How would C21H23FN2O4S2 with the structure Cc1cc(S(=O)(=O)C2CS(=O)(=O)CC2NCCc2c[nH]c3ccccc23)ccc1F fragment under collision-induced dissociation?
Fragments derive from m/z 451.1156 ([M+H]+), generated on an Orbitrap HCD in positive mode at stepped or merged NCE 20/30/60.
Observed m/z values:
mz = [144.080,132.080,117.069,143.073]
height = [1.00,0.12,0.06,0.04]
ann = ["C10H10N+","C9H10N+","","C10H9N+"]
